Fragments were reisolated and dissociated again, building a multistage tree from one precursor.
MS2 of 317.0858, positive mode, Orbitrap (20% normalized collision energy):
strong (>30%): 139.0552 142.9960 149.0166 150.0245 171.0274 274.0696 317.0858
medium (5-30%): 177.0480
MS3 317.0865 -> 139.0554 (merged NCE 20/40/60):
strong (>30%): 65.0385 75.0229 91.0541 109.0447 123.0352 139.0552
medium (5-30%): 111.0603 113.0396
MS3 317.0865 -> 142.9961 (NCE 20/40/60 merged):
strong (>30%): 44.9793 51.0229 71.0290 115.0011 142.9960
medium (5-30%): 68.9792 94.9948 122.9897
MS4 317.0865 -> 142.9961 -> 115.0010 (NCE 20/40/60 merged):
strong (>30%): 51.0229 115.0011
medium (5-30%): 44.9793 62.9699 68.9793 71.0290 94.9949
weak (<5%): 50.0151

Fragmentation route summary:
C15H14FN4OS+ -(C7H6N4S)-> C8H8FO+
1. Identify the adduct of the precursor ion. [M+H]+
2. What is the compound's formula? C15H13FN4OS
3. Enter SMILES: Fc1ccccc1OCCSc1nnnn1-c1ccccc1
